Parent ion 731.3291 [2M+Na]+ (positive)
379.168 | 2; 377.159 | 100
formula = C19H22N4O3
instrument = Bruker timsTOF Pro 2
collision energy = 20/40/60 eV combined
ccs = 257.5
